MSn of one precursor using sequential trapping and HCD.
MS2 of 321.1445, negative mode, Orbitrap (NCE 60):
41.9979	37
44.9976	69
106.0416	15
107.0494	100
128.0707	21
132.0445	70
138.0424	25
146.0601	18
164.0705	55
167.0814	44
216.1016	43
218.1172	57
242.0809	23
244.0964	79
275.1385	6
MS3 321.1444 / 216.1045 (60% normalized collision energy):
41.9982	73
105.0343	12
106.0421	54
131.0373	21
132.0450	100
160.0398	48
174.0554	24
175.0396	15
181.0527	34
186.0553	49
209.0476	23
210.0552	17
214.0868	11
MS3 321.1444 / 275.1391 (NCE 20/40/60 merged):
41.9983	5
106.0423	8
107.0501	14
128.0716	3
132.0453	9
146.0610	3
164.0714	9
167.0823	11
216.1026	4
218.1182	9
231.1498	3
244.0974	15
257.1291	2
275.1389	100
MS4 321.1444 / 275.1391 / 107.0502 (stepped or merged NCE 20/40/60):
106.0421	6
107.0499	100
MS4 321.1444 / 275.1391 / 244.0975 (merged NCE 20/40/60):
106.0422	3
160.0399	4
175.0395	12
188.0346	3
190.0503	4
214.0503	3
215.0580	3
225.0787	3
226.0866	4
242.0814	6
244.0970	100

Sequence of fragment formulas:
C16H21N2O5-, minus C3H7NO3 gives C13H14NO2-
C16H21N2O5-, minus CH2O2 gives C15H19N2O3-, minus C8H12N2O2 gives C7H7O-
C16H21N2O5-, minus CH2O2 gives C15H19N2O3-, minus CH5N gives C14H14NO3-
Adduct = [M+HCOO]-
Formula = C15H20N2O3
Smiles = CNC(=O)C1CCCCN1C(=O)c1ccc(C)c(O)c1
